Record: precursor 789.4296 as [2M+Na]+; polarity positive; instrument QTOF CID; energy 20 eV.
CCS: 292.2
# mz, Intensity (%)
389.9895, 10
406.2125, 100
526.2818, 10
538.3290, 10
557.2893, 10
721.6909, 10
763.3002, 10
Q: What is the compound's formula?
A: C22H29N3O3
Q: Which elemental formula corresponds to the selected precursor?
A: C44H58N6NaO6+
